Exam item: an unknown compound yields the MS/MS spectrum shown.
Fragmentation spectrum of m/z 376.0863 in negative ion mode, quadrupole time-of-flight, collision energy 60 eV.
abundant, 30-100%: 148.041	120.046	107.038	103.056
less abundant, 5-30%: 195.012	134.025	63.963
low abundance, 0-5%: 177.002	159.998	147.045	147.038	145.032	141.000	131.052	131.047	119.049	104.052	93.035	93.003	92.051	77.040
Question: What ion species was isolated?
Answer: [M-H]-
Question: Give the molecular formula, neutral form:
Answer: C18H19NO6S
Question: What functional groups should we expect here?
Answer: ester; amide; methoxy; benzene ring
Question: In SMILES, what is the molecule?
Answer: CCS(=O)(=O)c1ccccc1C(=O)Nc1cccc(OCC(=O)OC)c1
